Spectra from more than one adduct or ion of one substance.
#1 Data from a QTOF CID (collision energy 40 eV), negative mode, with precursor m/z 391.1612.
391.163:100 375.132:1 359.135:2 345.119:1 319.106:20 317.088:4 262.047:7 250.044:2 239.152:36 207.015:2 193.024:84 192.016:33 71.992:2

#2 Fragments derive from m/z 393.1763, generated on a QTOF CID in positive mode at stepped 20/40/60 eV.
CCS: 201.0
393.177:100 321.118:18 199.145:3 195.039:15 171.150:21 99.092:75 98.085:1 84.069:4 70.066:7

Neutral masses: 392.1685 from 391.1612 as [M-H]-, 392.1690 from 393.1763 as [M+H]+.
{"formula": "C19H25FN4O2S", "fragments": "from the [M+H]+ precursor, 321.118 C15H18FN4OS+; 195.039 C9H8FN2S+; 171.150 C9H19N2O+; 99.092 C5H11N2+; 70.066 C4H8N+", "smiles": "c1(F)ccc(-c2csc(NC(=O)CN3CCN(C(C)(C)CO)CC3)n2)cc1"}
